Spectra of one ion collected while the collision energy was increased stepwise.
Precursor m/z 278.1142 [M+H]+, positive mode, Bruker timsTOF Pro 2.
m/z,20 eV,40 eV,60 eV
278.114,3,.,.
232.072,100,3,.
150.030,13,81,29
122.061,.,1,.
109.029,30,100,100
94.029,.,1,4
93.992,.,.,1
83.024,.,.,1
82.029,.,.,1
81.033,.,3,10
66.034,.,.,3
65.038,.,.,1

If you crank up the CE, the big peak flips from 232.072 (C11H10N3O3+) to 109.029 (C6H5O2+).
Major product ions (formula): 232.072 C11H10N3O3+; 150.030 C6H4N3O2+; 109.029 C6H5O2+; 81.033 C5H5O+
Assigned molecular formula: C13H15N3O4
Structure, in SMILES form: CCOC(=O)c1cn(C)nc1NC(=O)c1occc1C
Name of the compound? ethyl 1-methyl-3-(3-methylfuran-2-amido)-1H-pyrazole-4-carboxylate
